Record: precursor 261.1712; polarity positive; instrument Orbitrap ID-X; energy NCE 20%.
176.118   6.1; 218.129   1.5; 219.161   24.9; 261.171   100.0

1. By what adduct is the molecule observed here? [M+H]+
2. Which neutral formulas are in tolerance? C14H20N4O (+0.8 ppm), C14H28S2 (+2.6 ppm), C11H21FN4O2 (-3.6 ppm)
3. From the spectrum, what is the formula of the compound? C14H20N4O
4. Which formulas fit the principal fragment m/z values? 219.161 C12H19N4+, 176.118 C10H14N3+
5. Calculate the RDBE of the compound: 7
6. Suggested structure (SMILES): CC(=O)N1CCN(c2ncc3c(n2)CCCC3)CC1
7. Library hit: 1-[4-(5,6,7,8-tetrahydroquinazolin-2-yl)piperazin-1-yl]ethan-1-one
